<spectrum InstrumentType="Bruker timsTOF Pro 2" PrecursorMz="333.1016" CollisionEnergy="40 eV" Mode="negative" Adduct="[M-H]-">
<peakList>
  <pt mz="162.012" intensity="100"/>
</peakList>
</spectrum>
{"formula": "C17H19ClN2O3", "precursor_ion": "C17H18ClN2O3-", "groups": "amide; alcohol; benzene ring; pyridine; aryl chloride", "smiles": "C(=O)(NCCC1(O)CCCOC1)c1ccnc2cc(Cl)ccc12"}
